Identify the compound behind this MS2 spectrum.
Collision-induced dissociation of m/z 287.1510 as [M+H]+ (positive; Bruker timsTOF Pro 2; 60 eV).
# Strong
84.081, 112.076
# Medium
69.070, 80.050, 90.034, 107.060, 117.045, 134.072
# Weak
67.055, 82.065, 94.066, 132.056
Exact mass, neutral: 286.1430
Composition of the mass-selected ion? C15H19N4O2+
Identify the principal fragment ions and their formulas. 134.072 C7H8N3+; 117.045 C7H5N2+; 112.076 C6H10NO+; 107.060 C6H7N2+; 90.034 C6H4N+; 84.081 C5H10N+; 80.050 C5H6N+; 69.070 C5H9+
What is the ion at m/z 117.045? C7H5N2+
How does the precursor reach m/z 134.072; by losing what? C8H11NO2
Motif-indicating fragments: 84.081 = tetrahydropyridinium (piperidine type)
Neutral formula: C15H18N4O2
How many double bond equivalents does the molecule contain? 9
Which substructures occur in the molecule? amide; benzene ring; piperidine; pyrazole
Proposed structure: c1cc(NC(=O)C2CCCN(C(C)=O)C2)cc2n[nH]cc12
